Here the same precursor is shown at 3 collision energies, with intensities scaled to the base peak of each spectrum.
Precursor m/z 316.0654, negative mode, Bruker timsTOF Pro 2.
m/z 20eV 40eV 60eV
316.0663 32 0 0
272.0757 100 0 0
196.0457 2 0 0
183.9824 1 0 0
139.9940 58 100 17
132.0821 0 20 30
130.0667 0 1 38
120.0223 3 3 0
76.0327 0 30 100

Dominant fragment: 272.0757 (C15H14NO2S-) at low energy, 76.0327 (C6H4-) at high energy.
adduct	[M-H]-
fragments	272.0757 C15H14NO2S-; 139.9940 C6H4O2S-; 132.0821 C9H10N-; 130.0667 C9H8N-; 76.0327 C6H4-
formula	C16H15NO4S
name	4-[(3-methyl-2,3-dihydro-1H-indol-1-yl)sulfonyl]benzoic acid
smiles	OC(=O)c1ccc(S(=O)(=O)N2CC(C)c3ccccc32)cc1
